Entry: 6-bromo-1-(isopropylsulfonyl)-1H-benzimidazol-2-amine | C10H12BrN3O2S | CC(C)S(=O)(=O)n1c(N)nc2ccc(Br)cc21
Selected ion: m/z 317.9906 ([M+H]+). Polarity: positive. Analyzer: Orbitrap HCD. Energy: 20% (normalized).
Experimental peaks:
<peaks>
1) 133.0636:4
2) 175.1107:7
3) 211.9820:100
4) 254.0291:7
5) 317.9912:13
</peaks>
